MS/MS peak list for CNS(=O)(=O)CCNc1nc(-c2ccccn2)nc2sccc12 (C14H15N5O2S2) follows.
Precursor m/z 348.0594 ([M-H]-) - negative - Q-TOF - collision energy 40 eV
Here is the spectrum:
  63.9621 : 26
  64.9696 : 27
  78.9856 : 11
  92.9892 : 36
  93.9970 : 100
  108.0126 : 63
  123.0020 : 4
  123.0062 : 3
  226.0438 : 3
  227.0399 : 75
  253.0527 : 3
